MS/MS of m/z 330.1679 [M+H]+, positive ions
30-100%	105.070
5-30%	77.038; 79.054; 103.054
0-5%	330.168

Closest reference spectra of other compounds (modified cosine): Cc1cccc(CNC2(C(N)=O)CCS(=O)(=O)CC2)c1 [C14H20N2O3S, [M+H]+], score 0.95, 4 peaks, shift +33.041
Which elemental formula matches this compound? C17H22F3NO2
Enter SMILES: O=C(COCCc1ccccc1)NC1CCC(C(F)(F)F)CC1
What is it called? 2-(2-phenylethoxy)-N-[4-(trifluoromethyl)cyclohexyl]acetamide
Which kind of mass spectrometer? Bruker timsTOF Pro 2
Which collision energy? 20/40/60 eV combined
CCS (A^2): 176.4
